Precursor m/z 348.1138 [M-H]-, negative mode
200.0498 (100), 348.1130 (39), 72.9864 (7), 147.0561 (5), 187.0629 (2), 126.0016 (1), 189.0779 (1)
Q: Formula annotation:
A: C15H19N5O3S
Q: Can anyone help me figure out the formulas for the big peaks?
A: 200.0498 C7H10N3O2S-; 147.0561 C8H7N2O-
Q: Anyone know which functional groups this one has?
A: ester; methoxy; urea; pyridine
Q: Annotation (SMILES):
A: COC(=O)CCCc1nnc(NC(=O)NCc2ncccc2C)s1
Q: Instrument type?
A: Bruker timsTOF Pro 2
Q: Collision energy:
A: stepped 20/40/60 eV
Q: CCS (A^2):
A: 202.6
